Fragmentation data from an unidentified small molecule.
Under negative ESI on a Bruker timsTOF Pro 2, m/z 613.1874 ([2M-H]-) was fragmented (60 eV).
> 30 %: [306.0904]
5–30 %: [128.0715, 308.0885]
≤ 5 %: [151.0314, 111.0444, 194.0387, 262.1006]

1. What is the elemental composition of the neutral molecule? C16H18ClNO3
2. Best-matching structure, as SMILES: O=C(O)C1CCC(NC(=O)C2CC2c2ccc(Cl)cc2)C1
3. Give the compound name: 3-[2-(4-chlorophenyl)cyclopropaneamido]cyclopentane-1-carboxylic acid
